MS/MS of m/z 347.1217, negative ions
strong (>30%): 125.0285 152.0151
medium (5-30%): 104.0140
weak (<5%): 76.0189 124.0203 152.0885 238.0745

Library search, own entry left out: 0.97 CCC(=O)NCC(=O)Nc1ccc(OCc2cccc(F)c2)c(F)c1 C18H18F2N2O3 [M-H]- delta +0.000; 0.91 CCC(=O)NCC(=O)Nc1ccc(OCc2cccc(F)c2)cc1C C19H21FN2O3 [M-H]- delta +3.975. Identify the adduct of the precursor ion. [M-H]-. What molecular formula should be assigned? C18H18F2N2O3. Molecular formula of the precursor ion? C18H17F2N2O3-. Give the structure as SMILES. c1ccc(COc2ccc(NC(=O)C(C)NC(C)=O)cc2F)cc1F. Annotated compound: 2-acetamido-N-{3-fluoro-4-[(3-fluorophenyl)methoxy]phenyl}propanamide. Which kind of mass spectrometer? Bruker timsTOF Pro 2. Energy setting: 40 eV. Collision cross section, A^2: 190.5.
